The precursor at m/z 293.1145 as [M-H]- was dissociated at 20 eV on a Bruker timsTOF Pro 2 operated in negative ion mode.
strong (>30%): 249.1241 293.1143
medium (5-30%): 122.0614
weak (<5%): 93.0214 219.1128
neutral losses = CO2 (carbon dioxide) to 249.1241
formula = C14H18N2O5
groups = carboxylic acid, amide, pyridine
smiles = CCOc1cc(C(=O)NC2(C(=O)O)CCOCC2)ccn1
